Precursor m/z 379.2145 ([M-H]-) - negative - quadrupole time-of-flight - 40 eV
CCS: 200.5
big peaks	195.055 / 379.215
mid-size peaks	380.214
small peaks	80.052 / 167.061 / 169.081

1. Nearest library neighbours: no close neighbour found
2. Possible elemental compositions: C19H37FO2S2 (-0.3 ppm), C22H28N4O2 (+1.4 ppm), C18H24N10 (+8.5 ppm), C10H25F5N10 (+8.9 ppm); 43 CHNOPSFCl formulas within 10 ppm
3. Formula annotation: C22H28N4O2
4. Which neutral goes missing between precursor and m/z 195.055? C10H20N2O
5. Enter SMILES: CC1CN(C2CCN(C(=O)Nc3cccnc3-c3ccccc3)CC2)CCO1
